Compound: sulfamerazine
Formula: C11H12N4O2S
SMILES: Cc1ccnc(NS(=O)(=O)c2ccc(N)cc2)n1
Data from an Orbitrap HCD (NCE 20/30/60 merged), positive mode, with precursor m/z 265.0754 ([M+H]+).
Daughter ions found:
Moderate [5-30%]: 81.045 [C4H5N2+] 110.060 172.018 [C5H6N3O2S+] 174.022 199.098. Major [>30%]: 65.038 92.049 [C6H6N+] 108.044 110.071 [C5H8N3+] 156.012 [C6H6NO2S+] 190.028 265.076 [C11H13N4O2S+].
